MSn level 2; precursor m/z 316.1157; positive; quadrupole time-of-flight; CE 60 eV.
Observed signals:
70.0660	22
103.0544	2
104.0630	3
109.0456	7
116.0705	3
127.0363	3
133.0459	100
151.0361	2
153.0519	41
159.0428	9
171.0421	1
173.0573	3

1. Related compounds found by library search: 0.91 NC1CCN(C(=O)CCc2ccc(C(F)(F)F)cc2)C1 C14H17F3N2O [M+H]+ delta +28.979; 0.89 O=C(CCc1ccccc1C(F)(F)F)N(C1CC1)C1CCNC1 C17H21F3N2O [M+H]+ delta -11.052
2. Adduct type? [M+H]+
3. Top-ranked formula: C15H16F3NO3
4. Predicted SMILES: O=C(O)C1CCCN1C(=O)CCc1ccc(C(F)(F)F)cc1
